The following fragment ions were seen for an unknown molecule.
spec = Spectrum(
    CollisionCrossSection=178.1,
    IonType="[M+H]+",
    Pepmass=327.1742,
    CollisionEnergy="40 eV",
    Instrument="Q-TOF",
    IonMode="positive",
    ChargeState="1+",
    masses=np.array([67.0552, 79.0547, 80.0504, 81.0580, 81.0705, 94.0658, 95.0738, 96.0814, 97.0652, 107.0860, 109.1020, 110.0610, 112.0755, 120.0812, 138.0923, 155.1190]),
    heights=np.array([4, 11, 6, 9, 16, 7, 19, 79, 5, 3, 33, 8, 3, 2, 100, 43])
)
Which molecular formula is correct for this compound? C16H26N2O3S. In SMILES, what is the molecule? C(C)(Cc1c(C)noc1C)NS(=O)(=O)CC1CC2CCC1C2.
